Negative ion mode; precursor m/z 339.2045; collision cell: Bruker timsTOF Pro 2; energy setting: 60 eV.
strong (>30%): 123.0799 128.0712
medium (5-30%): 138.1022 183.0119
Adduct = [M+HCOO]-
Neutral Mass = 294.2056
Formula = C15H26N4O2
Smiles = CC(C)c1nn(C)cc1NC(=O)NC1(CC)CCOCC1
